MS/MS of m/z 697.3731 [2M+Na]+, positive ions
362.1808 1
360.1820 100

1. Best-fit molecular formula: C18H28ClN3O
2. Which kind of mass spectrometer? Bruker timsTOF Pro 2
3. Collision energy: 20 eV
4. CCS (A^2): 274.4
